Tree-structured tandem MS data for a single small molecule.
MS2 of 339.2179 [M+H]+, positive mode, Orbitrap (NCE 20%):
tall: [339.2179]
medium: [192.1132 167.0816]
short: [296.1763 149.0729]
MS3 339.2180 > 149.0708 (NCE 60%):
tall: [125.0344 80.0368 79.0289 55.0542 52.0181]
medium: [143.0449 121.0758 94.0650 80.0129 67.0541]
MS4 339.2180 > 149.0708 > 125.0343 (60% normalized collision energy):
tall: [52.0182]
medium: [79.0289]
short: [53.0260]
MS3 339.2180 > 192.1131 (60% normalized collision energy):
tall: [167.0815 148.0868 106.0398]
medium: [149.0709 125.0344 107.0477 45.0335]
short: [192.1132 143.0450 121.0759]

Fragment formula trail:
C20H27N4O+ -(C12H18N2)-> C8H9N2O+
C20H27N4O+ -(C10H13N)-> C10H14N3O+
What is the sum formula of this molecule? C20H26N4O
Inferred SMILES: Cc1cccc(N2CCN(C(=O)c3cn4c(n3)CCCC4)CC2)c1C
What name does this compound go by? 1-(2,3-DIMETHYLPHENYL)-4-{5H,6H,7H,8H-IMIDAZO[1,2-A]PYRIDINE-2-CARBONYL}PIPERAZINE
